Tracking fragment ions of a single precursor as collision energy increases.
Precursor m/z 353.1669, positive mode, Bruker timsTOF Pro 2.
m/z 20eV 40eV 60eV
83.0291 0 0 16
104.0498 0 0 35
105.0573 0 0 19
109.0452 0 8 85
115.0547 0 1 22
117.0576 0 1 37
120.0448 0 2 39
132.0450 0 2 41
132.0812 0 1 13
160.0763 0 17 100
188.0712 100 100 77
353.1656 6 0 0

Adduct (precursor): [M+H]+. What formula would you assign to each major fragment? 188.0712 C11H10NO2+, 132.0812 C9H10N+, 132.0450 C8H6NO+, 120.0448 C7H6NO+, 117.0576 C8H7N+, 115.0547 C9H7+, 109.0452 C7H6F+, 105.0573 C7H7N+. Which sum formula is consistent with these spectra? C21H21FN2O2. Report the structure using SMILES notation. O=C1CCCN1c1ccc(C(=O)N(Cc2ccccc2F)C2CC2)cc1.
